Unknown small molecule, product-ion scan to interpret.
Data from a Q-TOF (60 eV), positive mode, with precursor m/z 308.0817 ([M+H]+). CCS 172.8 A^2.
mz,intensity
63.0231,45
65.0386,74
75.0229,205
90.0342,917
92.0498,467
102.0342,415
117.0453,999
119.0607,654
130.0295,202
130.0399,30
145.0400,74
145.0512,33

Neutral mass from [M+H]+: 308.0817 - 1.0073 = 307.0744 Da.
Accurate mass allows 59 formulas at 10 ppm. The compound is C12H13N5O3S (+1.7 ppm, 9 rings plus double bonds).
Taking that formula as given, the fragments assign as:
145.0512 C7H5N4+, loss of C5H9NO3S
130.0295 C8H4NO+, loss of C4H10N4O2S
102.0342 C7H4N+, loss of C5H10N4O3S
92.0498 C6H6N+, loss of C6H8N4O3S
90.0342 C6H4N+, loss of C6H10N4O3S
75.0229 C6H3+, loss of C6H11N5O3S
Substructure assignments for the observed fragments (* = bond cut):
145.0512 *c1cccc(-n2cnnn2)c1
75.0229 *c1cccc(*)c1
Hit: N-(1,1-dioxo-1lambda6-thiolan-3-yl)-3-(1H-1,2,3,4-tetrazol-1-yl)benzamide, C12H13N5O3S, O=C(NC1CCS(=O)(=O)C1)c1cccc(-n2cnnn2)c1
